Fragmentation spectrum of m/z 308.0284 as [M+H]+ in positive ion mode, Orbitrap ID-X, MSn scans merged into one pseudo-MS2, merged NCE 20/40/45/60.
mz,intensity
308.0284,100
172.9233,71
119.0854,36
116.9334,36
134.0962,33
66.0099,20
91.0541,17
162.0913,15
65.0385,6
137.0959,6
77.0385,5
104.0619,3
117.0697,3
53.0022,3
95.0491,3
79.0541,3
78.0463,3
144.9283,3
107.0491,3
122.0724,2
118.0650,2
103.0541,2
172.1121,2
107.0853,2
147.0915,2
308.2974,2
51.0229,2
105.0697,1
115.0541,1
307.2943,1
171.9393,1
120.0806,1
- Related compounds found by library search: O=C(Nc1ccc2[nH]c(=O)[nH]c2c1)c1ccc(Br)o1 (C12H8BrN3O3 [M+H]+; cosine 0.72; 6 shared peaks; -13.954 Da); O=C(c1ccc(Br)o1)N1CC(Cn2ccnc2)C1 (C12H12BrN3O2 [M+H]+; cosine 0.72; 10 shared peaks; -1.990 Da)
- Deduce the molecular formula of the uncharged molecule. C14H14BrNO2
- Major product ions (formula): 172.9233 C5H2BrO2+, 134.0962 C9H12N+, 119.0854 C9H11+, 116.9334 C3H2Br+, 66.0099 C4H2O+
- Which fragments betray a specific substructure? 77.0385 = phenyl
- Best-matching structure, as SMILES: Cc1cc(C)c(NC(=O)c2ccc(Br)o2)c(C)c1
- Compound: 5-bromo-N-mesityl-2-furamide
